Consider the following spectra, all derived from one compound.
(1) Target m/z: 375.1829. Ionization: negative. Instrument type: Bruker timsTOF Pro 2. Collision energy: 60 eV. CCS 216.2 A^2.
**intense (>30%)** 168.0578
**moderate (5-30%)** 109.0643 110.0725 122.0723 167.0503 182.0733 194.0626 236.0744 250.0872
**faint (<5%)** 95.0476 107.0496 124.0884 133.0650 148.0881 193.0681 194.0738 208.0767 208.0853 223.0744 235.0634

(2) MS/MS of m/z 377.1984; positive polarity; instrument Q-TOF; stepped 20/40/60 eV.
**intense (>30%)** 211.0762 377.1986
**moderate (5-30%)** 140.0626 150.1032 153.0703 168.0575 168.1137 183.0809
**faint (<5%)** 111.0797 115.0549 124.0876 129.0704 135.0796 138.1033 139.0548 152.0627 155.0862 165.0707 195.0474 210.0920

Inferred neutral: 376.1902 from 375.1829 as [M-H]-; 376.1911 from 377.1984 as [M+H]+
1. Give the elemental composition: C22H24N4O2
2. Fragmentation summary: from the [M+H]+ precursor, 211.0762 C14H11O2+, 183.0809 C13H11O+, 153.0703 C12H9+, 150.1032 C8H12N3+, 140.0626 C11H8+
3. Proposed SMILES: CCc1nc2n(n1)CC(NC(=O)c1ccc(OC)c(-c3ccccc3)c1)CC2
